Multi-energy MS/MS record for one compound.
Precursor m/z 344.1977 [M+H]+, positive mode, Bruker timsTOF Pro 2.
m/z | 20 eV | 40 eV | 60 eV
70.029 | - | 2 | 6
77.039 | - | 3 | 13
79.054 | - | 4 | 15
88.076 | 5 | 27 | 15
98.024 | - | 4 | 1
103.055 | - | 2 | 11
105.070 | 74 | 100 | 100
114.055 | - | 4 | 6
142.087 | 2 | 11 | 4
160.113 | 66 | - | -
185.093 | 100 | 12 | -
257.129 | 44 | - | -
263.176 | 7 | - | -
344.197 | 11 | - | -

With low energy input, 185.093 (C8H13N2O3+) is the prominent product ion; with high energy input, 105.070 (C8H9+) is.
Question: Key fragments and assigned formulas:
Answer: 257.129 C15H17N2O2+, 185.093 C8H13N2O3+, 160.113 C11H14N+, 142.087 C7H12NO2+, 105.070 C8H9+, 103.055 C8H7+, 88.076 C4H10NO+, 79.054 C6H7+
Question: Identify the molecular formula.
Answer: C19H25N3O3
Question: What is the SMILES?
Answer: C#CCN(Cc1ccc(C)cc1)C(=O)NCCC(=O)N1CCOCC1
